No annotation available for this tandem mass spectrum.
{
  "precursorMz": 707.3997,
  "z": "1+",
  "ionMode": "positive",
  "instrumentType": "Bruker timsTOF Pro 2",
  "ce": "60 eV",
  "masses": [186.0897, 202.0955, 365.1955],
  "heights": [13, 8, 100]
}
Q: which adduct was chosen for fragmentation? [2M+Na]+
Which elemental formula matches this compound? C19H26N4O2
What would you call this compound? 3-methyl-N-[1-(3-methylbutyl)-1H-pyrazol-3-yl]-2,3,4,5-tetrahydro-1,4-benzoxazepine-4-carboxamide
Give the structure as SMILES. CC(C)CCn1ccc(NC(=O)N2Cc3ccccc3OCC2C)n1
